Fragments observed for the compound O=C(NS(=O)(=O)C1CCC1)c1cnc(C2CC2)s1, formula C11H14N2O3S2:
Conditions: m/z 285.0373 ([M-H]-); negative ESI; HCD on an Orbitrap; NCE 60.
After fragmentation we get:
41.9981 (8, CNO-), 56.9799 (100, C2HS-), 63.9619 (4, O2S-), 124.0221 (7, C6H6NS-)
